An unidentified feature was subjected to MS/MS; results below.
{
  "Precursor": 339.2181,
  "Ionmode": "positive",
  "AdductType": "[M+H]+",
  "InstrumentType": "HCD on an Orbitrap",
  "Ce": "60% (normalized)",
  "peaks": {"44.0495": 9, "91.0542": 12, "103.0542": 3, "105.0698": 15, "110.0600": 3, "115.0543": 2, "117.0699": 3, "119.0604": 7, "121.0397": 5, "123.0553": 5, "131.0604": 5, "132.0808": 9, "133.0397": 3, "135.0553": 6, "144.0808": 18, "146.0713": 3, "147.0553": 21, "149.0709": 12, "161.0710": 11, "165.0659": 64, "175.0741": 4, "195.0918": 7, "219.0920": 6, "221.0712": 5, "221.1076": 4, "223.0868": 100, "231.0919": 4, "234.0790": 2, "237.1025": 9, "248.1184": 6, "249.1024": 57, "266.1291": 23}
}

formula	C20H26N4O
smiles	CCN(CC)C(=O)c1cccnc1N1CCNC(c2ccccc2)C1
name	N,N-DIETHYL-2-(3-PHENYLPIPERAZIN-1-YL)PYRIDINE-3-CARBOXAMIDE
